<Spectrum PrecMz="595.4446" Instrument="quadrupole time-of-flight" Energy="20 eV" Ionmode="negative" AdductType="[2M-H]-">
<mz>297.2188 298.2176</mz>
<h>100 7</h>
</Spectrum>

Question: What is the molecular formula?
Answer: C16H30N2O3
